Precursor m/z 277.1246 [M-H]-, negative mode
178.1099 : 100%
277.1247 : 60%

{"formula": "C12H18N6S", "smiles": "CC(C)c1nnc(CNc2nc(C3CC3)ns2)n1C", "instrument": "Bruker timsTOF Pro 2", "collision_energy": "20/40/60 eV combined", "ccs": "171.8"}
